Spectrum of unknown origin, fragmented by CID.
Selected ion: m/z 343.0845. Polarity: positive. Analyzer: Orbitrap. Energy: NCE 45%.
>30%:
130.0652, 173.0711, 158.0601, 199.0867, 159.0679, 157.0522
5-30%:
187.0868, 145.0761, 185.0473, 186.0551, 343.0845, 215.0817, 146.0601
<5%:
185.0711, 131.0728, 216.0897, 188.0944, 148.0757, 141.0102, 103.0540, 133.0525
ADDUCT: [M+H]+
FORMULA: C18H15ClN2O3
SMILES: c1cc(Cl)ccc1OCC(=O)NCc1cccnc1-c1ccco1
